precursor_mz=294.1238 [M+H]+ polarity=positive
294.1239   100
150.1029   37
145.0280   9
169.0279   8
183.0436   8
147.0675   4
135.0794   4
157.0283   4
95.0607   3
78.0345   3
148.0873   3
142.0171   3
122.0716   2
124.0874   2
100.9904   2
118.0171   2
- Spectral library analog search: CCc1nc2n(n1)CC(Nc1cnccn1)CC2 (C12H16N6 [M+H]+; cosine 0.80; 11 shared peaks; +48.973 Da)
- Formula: C12H16ClN7
- Annotated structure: CCc1nc2n(n1)CC(Nc1ncnc(N)c1Cl)CC2
- Instrument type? Bruker timsTOF Pro 2
- Energy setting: stepped 20/40/60 eV
- Collision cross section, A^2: 169.7
